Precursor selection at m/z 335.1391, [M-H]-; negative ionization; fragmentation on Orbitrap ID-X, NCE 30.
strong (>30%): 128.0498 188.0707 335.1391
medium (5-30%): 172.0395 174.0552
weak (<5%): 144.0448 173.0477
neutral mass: 336.1474
candidate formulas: C14H21N6O2P (0.0 ppm), C15H29ClN2S2 (+0.9 ppm), C17H24ClF3O (-1.2 ppm), C9H22F2N4O7 (+2.1 ppm), C20H20N2O3 (-3.0 ppm); 26 CHNOPSFCl formulas within 5 ppm
formula: C20H20N2O3
smiles: c1cccc2c(C(=O)OC)cn(CC(=O)Nc3cccc(C)c3C)c12
